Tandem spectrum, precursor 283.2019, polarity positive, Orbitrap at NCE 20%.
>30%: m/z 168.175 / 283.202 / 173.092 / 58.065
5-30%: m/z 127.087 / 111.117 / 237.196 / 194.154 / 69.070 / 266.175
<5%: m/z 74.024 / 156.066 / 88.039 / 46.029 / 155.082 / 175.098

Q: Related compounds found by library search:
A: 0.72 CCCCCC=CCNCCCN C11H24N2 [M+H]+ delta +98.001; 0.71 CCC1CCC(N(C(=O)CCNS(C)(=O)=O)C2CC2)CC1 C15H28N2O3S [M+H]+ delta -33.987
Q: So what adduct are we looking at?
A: [M+H]+
Q: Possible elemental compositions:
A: C15H26N2O3 (+1.0 ppm), C8H26N8OS (-1.4 ppm), C10H27ClN6O (+4.0 ppm), C9H27N6O2P (+4.7 ppm); 6 CHNOPSFCl formulas within 5 ppm
Q: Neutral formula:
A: C15H26N2O3
Q: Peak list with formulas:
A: 237.196 C14H25N2O+, 194.154 C12H20NO+, 173.092 C7H13N2O3+, 168.175 C11H22N+, 127.087 C6H11N2O+, 111.117 C8H15+, 69.070 C5H9+, 58.065 C3H8N+
Q: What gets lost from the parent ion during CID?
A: CH2O2 (formic acid (or H2O + CO)) to 237.196
Q: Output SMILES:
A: CCC1CCC(N(C(=O)CC(N)C(=O)O)C2CC2)CC1
